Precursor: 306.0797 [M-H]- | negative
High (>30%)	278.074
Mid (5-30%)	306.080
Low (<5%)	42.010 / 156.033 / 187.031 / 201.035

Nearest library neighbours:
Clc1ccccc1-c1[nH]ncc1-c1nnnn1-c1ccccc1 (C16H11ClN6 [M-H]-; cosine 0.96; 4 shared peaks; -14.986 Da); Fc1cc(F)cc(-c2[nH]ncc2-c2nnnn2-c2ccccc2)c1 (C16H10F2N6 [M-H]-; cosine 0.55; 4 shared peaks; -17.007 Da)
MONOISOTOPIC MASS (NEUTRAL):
307.0869
So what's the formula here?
C16H10FN5O
Which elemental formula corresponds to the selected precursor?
C16H9FN5O-
SMILES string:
c1ccc(-n2nnnc2-c2cnoc2-c2ccccc2F)cc1
State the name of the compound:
5-[5-(2-fluorophenyl)-4-isoxazolyl]-1-phenyl-1H-tetraazole
Instrument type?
Orbitrap ID-X
Which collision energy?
NCE 20
